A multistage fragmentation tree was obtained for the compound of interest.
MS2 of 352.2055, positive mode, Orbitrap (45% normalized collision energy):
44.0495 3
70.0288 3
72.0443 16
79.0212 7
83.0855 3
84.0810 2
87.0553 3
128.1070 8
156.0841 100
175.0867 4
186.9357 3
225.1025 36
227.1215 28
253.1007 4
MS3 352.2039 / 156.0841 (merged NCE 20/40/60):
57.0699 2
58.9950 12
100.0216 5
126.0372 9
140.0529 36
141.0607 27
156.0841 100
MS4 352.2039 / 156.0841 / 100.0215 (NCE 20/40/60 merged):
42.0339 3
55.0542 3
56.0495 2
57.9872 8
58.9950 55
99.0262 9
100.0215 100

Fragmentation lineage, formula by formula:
C18H30N3O2S+, minus C10H16N2O2 gives C8H14NS+, minus C4H8 gives C4H6NS+
{"adduct": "[M+H]+", "formula": "C18H29N3O2S", "smiles": "CC(C)(C)c1csc(C2CN(C(=O)NC3CCCCC3)CCO2)n1"}
